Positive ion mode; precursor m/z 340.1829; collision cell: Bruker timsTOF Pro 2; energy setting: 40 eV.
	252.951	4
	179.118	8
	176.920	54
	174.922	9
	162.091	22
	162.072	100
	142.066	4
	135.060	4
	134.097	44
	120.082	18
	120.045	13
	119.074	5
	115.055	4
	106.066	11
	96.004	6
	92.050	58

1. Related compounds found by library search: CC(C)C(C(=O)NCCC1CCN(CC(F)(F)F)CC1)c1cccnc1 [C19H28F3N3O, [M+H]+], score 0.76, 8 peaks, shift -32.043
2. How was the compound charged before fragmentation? [M+H]+
3. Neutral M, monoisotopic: 339.1747
4. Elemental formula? C20H22FN3O
5. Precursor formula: C20H23FN3O+
6. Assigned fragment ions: 179.118 C10H15N2O+, 162.091 C10H12NO+, 162.072 C10H9FN+, 120.045 C7H6NO+
7. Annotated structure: CC(C)C(C(=O)NCCc1c[nH]c2cc(F)ccc12)c1cccnc1
